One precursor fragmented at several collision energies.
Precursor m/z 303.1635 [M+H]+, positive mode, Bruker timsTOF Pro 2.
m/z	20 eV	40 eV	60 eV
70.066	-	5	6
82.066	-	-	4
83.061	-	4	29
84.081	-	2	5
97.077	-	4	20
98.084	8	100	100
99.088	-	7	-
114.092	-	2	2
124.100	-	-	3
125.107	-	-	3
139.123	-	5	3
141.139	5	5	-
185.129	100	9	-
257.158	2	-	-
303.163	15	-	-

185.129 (C9H17N2O2+) is most intense at low collision energy but is overtaken by 98.084 (C5H10N2+) at high collision energy.
Fragments	185.129 C9H17N2O2+, 98.084 C5H10N2+, 97.077 C5H9N2+, 83.061 C4H7N2+
Formula	C13H20F2N4O2
Smiles	CCC(C(=O)O)N1CCN(Cc2nccn2C(F)F)CC1
